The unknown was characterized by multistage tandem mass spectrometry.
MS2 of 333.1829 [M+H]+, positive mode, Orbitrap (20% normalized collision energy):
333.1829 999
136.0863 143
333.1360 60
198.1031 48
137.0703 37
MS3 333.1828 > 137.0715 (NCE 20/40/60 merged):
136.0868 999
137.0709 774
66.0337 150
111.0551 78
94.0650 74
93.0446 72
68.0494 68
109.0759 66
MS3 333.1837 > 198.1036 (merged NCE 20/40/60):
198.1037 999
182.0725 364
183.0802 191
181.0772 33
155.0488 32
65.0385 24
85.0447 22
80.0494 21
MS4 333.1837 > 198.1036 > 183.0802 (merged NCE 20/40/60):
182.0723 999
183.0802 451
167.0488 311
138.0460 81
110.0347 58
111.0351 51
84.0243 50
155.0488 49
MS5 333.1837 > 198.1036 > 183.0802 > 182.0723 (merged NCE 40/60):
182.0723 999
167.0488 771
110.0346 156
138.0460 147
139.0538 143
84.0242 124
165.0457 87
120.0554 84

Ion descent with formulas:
C16H22FN6O+ -(C9H13FN4)-> C7H9N2O+
C16H22FN6O+ -(C7H9N3)-> C9H13FN3O+ -(CH3)-> C8H10FN3O+ -(H)-> C8H9FN3O+
{"formula": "C16H21FN6O", "name": "5-fluoro-2-[4-(4-methylpyrimidin-2-yl)piperazin-1-yl]-6-(propan-2-yl)-3,4-dihydropyrimidin-4-one", "smiles": "Cc1ccnc(N2CCN(c3nc(C(C)C)c(F)c(=O)[nH]3)CC2)n1"}
